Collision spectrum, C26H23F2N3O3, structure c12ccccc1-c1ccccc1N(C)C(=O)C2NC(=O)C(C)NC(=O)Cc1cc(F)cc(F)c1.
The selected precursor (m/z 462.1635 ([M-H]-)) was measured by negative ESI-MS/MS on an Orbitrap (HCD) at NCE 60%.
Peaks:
strong (>30%): 127.0361 101.0716 127.0509
medium (5-30%): 153.0153 107.0298 251.1181 41.9981 84.0450 165.0702
weak (<5%): 58.0294 178.0653 112.0276 87.0236 196.0758
